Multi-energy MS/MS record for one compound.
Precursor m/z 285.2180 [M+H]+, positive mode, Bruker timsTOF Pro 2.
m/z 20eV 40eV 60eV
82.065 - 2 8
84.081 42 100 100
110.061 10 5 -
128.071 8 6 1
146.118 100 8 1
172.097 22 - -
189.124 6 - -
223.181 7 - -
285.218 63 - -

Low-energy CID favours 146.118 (C7H16NO2+), whereas high-energy CID favours 84.081 (C5H10N+).
1. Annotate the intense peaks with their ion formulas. 172.097 C8H14NO3+, 146.118 C7H16NO2+, 84.081 C5H10N+
2. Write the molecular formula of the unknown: C15H28N2O3
3. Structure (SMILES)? C1CN(C(=O)NC2CCCCCC2)CCC1OCCO
